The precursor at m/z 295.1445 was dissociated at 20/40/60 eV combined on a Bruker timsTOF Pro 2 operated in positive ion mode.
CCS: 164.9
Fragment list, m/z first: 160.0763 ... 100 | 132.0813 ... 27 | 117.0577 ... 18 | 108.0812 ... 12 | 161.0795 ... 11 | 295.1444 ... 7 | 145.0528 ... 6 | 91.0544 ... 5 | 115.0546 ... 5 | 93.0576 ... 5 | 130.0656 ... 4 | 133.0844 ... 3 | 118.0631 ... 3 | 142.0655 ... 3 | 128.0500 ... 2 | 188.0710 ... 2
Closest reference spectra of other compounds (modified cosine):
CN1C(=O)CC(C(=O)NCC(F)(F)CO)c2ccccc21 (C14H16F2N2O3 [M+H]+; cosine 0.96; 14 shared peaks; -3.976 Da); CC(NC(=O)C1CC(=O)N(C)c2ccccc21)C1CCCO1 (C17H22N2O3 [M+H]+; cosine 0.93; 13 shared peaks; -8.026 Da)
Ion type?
[M+H]+
Formula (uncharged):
C18H18N2O2
Functional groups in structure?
amide; lactam; benzene ring
Structure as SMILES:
CN(C(=O)C1CC(=O)N(C)c2ccccc21)c1ccccc1
